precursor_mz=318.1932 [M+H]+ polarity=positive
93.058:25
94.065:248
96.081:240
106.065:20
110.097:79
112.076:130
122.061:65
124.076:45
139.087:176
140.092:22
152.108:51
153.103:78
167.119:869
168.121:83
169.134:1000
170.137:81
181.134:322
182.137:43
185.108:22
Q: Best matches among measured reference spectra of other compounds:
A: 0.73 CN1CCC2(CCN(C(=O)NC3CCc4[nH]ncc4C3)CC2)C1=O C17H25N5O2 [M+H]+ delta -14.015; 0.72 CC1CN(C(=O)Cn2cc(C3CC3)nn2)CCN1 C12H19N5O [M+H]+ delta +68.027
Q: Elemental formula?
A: C16H23N5O2
Q: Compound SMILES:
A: CN1CCC2(CCN(C(=O)Cn3cc(C4CC4)nn3)CC2)C1=O
Q: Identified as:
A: 8-[2-(4-cyclopropyl-1H-1,2,3-triazol-1-yl)acetyl]-2-methyl-2,8-diazaspiro[4.5]decan-1-one
Q: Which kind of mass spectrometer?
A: Bruker timsTOF Pro 2
Q: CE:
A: 40 eV
Q: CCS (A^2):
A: 176.4
